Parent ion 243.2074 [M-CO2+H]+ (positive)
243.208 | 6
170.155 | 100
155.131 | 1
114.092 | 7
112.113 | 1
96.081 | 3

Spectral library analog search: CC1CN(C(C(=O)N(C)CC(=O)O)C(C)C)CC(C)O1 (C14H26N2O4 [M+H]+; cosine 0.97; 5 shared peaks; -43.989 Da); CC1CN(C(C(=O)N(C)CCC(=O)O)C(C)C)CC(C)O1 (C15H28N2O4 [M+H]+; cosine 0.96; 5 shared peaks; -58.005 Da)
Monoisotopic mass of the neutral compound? 286.1893
Which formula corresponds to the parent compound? C14H26N2O4
Structure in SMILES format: CC1CN(C(C(=O)NC(C)C(=O)O)C(C)C)CC(C)O1
Instrument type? Bruker timsTOF Pro 2
Energy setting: stepped 20/40/60 eV
